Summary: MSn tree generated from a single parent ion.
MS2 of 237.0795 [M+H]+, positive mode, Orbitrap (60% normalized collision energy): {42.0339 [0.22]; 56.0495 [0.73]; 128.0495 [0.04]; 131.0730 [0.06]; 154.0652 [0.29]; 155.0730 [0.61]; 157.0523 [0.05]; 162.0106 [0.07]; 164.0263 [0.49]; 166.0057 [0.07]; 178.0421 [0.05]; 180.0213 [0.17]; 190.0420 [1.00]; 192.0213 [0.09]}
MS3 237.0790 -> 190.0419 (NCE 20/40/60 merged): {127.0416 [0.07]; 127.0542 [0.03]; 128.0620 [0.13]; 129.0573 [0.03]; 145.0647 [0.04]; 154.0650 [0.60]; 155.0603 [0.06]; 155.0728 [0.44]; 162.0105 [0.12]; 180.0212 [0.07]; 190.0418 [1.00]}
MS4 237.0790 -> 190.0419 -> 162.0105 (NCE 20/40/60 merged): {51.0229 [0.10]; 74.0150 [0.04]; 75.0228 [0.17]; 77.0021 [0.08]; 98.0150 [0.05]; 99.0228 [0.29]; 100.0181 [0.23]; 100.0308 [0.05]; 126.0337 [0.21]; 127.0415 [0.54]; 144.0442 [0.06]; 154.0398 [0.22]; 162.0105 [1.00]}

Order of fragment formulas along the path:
C12H14ClN2O+ -(CH5NO)-> C11H9ClN+ -(C2H4)-> C9H5ClN+
- What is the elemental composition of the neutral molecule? C12H13ClN2O
- Proposed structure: O=C1Nc2cc(Cl)ccc2C12CCNCC2
